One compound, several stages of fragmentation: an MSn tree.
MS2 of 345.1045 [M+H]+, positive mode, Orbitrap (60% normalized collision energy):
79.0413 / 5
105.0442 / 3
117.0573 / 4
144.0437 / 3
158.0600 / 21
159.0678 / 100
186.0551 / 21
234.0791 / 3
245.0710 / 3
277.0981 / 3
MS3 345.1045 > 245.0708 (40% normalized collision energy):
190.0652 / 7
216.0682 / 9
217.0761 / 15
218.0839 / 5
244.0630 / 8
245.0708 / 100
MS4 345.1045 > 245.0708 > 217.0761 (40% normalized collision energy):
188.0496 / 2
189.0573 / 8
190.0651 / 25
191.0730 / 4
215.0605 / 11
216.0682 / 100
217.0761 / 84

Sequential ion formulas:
C18H15F2N2O3+ -(C2H6F2O2)-> C16H9N2O+ -(CO)-> C15H9N2+
What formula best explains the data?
C18H14F2N2O3
Molecular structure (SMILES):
C(=O)(Nc1cccc(OC(F)F)c1)c1ccnc2ccc(OC)cc12
